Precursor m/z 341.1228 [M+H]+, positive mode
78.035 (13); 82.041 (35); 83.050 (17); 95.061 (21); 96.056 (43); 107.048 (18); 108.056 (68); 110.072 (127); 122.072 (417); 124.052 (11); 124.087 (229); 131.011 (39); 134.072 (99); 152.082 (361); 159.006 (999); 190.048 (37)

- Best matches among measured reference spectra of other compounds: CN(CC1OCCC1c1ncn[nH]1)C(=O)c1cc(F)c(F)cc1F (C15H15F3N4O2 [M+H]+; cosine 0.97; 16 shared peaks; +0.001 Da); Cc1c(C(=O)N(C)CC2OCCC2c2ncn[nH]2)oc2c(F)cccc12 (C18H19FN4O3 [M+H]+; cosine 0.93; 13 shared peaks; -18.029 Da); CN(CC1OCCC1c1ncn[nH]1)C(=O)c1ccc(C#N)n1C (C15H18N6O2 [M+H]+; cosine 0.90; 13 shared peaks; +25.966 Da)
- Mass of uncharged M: 340.1147
- Which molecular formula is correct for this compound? C15H15F3N4O2
- Give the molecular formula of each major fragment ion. 159.006 C7H2F3O+; 152.082 C7H10N3O+; 122.072 C6H8N3+
- Ring/double-bond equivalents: 9
- So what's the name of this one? 2,3,4-trifluoro-N-methyl-N-{[(2S,3S)-3-(1H-1,2,4-triazol-5-yl)oxolan-2-yl]methyl}benzamide
- Structure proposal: CN(CC1OCCC1c1ncn[nH]1)C(=O)c1ccc(F)c(F)c1F
- Instrument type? Bruker timsTOF Pro 2
- Which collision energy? 40 eV
- CCS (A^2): 173.8
